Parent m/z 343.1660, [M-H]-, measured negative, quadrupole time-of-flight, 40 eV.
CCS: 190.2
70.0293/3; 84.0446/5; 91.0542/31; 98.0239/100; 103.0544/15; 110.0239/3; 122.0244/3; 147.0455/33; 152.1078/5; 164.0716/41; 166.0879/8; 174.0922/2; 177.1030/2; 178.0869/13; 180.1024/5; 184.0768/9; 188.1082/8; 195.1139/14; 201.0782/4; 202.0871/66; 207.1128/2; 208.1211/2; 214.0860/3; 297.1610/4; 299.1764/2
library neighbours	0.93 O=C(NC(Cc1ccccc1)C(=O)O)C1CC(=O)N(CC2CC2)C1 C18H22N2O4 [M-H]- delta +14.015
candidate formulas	C19H24N2O4 (-1.0 ppm), C13H25N6O3P (+2.0 ppm), C12H29FN4O2S2 (+4.9 ppm), C22H26ClF (+7.5 ppm), C10H29N6O3PS (-7.8 ppm); 52 CHNOPSFCl formulas within 10 ppm
formula	C19H24N2O4
smiles	O=C(NC(Cc1ccccc1)C(=O)O)C1CC(=O)N(C2CCCC2)C1
